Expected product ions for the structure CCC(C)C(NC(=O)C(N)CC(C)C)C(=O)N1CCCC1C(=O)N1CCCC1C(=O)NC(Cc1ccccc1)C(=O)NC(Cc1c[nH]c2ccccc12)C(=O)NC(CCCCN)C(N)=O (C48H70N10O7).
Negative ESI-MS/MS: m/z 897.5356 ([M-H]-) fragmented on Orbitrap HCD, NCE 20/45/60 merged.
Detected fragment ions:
     Product m/z    abundance (%)       Annotation
--------------------------------------------------
         331.176             36.7
         322.213              9.6      C17H28N3O3-
         313.167            100.0      C17H21N4O2-
         285.041              7.6
         225.159              9.2
         209.104              6.9
         201.134              9.1
         186.055              7.6
         181.110             13.0
         166.098             25.8
         154.099              8.5        C7H12N3O-
         146.061             14.7
         142.066              7.7
